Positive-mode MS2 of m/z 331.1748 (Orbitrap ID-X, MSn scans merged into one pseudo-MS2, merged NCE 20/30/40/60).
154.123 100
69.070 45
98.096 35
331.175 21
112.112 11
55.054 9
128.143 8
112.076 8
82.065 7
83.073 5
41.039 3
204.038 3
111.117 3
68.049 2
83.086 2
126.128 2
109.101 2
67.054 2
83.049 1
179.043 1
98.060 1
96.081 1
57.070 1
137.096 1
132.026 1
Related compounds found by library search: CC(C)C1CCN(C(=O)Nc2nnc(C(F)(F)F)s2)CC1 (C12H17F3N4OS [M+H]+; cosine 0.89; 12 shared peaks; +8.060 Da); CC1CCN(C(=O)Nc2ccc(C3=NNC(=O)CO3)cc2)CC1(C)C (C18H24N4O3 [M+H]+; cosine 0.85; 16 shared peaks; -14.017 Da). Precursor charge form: [M+H]+. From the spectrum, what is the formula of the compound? C15H21F3N4O. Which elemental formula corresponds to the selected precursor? C15H22F3N4O+. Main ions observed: 154.123 C9H16NO+, 98.096 C6H12N+, 69.070 C5H9+. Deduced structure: CC1CCN(C(=O)NCc2nccc(C(F)(F)F)n2)CC1(C)C.
